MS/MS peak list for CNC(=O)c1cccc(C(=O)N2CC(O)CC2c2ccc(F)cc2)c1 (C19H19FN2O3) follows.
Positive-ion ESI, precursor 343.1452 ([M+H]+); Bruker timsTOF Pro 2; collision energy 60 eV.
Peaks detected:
75.0221; 15 [C6H3+],
77.0386; 13 [C6H5+],
79.0567; 16,
103.0181; 51 [C7H3O+],
106.0648; 100 [C7H8N+],
116.0527; 11,
134.0620; 23,
162.0580; 14,
162.0739; 6,
265.1311; 2 [C17H17N2O+]
